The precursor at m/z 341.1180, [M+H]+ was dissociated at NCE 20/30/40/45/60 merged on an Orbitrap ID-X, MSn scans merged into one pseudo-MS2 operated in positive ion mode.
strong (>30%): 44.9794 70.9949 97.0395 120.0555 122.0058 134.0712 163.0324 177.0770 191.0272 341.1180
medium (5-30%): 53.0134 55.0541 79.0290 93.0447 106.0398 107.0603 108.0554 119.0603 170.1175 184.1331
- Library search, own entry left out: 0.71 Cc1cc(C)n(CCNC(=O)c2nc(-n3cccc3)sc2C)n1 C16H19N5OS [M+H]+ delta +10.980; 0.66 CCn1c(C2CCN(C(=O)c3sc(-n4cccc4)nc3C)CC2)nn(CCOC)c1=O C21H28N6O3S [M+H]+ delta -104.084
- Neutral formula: C16H16N6OS
- Functional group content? amide; thiazole; pyrimidine
- Structure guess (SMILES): Cc1nc(-n2cccc2)sc1C(=O)N1CC(Nc2ncccn2)C1
